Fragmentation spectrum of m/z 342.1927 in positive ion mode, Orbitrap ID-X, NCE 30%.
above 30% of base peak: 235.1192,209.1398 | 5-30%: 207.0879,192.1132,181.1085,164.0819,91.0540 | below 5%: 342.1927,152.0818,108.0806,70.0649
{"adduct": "[M+H]+", "formula": "C18H23N5O2", "groups": "urea, benzene ring, pyrrolidine", "name": "1-BENZYL-3-[1-(3-ETHOXYPYRAZIN-2-YL)PYRROLIDIN-3-YL]UREA", "smiles": "CCOc1nccnc1N1CCC(NC(=O)NCc2ccccc2)C1"}
